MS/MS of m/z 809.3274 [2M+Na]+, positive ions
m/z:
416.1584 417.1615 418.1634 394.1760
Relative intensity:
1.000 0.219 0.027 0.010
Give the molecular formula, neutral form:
C22H23N3O4
Equivalents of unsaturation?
13
Instrument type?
Bruker timsTOF Pro 2
Energy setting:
stepped 20/40/60 eV
CCS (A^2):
275.6
